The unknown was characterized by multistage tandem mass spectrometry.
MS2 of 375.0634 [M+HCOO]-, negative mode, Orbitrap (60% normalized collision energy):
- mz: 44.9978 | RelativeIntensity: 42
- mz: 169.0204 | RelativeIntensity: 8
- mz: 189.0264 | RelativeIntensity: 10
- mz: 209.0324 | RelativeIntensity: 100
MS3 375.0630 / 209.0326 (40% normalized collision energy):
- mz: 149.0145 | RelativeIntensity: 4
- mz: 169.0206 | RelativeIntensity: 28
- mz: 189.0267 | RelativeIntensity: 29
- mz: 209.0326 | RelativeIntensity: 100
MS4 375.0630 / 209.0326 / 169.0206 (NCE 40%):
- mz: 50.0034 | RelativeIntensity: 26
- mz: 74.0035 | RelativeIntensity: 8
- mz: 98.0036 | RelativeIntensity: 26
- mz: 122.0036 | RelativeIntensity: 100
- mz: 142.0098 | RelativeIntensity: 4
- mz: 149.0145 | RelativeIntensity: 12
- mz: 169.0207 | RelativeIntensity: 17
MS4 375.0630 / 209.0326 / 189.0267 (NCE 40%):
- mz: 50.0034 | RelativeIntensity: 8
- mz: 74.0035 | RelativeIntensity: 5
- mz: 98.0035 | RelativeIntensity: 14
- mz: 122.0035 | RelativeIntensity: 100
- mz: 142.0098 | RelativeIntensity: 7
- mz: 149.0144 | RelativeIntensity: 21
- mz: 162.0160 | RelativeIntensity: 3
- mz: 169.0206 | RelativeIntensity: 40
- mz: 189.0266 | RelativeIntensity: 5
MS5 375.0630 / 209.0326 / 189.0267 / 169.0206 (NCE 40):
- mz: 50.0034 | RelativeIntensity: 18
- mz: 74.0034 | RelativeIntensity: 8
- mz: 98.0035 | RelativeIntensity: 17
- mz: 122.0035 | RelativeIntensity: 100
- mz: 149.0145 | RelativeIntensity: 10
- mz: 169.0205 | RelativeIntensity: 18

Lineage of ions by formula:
C15H14F3N2O4S-, minus C5H10O4S gives C10H4F3N2-, minus F2H2 gives C10H2FN2-
C15H14F3N2O4S-, minus C5H10O4S gives C10H4F3N2-, minus FH gives C10H3F2N2-, minus FH gives C10H2FN2-
{"formula": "C14H13F3N2O2S", "smiles": "CC(CS(C)(=O)=O)n1ccc2c(C(F)(F)F)c(C#N)ccc21"}
